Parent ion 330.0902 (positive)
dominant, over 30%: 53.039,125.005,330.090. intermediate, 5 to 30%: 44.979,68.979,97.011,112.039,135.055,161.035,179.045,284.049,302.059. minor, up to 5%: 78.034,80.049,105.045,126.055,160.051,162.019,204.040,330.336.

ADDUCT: [M+H]+
NEUTRAL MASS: 329.0834
CANDIDATE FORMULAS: C13H19ClF3NOS (+0.4 ppm), C14H17F2N3S2 (-0.8 ppm), C16H15N3O3S (-1.5 ppm), C24H11NO (-3.5 ppm), C16H13ClFN5 (-4.3 ppm); 37 CHNOPSFCl formulas within 5 ppm
FORMULA: C16H15N3O3S
PRECURSOR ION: C16H16N3O3S+
FRAGMENTS: 302.059 C14H12N3O3S+, 284.049 C14H10N3O2S+, 125.005 C6H5OS+
SMILES: CCOC(=O)c1cnn2ccc(NC(=O)c3cc(C)cs3)cc12
INSTRUMENT: Orbitrap ID-X, MSn scans merged into one pseudo-MS2
COLLISION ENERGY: NCE 20/30/40/45/60 merged
